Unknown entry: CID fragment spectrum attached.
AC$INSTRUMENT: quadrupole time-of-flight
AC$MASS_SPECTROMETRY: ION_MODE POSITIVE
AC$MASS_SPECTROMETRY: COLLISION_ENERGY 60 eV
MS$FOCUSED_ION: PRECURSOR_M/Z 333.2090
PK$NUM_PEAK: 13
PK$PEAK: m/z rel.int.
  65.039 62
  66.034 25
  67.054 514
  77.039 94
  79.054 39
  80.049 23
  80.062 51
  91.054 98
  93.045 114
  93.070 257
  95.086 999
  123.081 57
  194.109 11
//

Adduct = [M+H]+
Formula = C18H25FN4O
Smiles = N(CC1CC(F)CN1Cc1cncnc1)C(=O)C1=CCCCCC1
Name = N-{[(2S,4S)-4-fluoro-1-[(pyrimidin-5-yl)methyl]pyrrolidin-2-yl]methyl}cyclohept-1-ene-1-carboxamide
